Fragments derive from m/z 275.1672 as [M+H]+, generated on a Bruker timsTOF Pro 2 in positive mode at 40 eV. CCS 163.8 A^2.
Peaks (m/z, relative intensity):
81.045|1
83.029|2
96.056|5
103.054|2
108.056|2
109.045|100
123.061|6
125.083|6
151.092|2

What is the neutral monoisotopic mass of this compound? 274.1594. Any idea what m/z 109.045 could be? C7H6F+. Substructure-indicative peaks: 109.045 = fluorobenzyl. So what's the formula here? C15H19FN4. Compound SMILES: CC(C)C(NCc1nccc(N)n1)c1ccc(F)cc1.
